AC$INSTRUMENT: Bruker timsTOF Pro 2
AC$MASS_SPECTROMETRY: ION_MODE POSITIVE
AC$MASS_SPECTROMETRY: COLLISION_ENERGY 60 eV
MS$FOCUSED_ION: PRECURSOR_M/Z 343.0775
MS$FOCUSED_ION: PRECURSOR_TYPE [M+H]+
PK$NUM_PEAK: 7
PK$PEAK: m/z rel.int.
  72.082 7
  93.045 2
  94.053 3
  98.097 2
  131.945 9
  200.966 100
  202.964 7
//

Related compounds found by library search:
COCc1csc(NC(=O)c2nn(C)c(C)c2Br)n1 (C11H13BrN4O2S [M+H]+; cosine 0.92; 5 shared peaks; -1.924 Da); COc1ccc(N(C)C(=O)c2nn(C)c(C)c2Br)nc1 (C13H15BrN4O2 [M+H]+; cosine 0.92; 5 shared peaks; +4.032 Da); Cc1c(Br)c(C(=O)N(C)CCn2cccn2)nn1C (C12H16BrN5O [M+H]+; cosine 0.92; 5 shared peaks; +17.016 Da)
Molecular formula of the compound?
C13H19BrN4O2
MS2 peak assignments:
200.966 C6H6BrN2O+, 94.053 C5H6N2+, 72.082 C4H10N+
Number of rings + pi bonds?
6
In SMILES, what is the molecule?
Cc1c(Br)c(C(=O)NC(C)C(=O)N2CCCC2)nn1C
What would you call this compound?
4-bromo-1,5-dimethyl-N-[(2S)-1-oxo-1-(pyrrolidin-1-yl)propan-2-yl]-1H-pyrazole-3-carboxamide
